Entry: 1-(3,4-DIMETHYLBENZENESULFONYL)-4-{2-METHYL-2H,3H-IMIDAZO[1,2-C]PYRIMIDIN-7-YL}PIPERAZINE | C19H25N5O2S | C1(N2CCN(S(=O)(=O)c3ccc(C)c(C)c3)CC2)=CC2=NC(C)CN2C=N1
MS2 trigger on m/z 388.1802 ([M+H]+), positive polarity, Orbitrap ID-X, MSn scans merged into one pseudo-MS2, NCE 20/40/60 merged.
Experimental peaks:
- big peaks, > 30 %: 164.106,177.113,388.180
- mid-size peaks, 5–30 %: 67.029,93.045,95.048,121.051,122.059,135.079,149.095,150.090,163.098,191.129,218.140
- small peaks, ≤ 5 %: 58.065,133.076
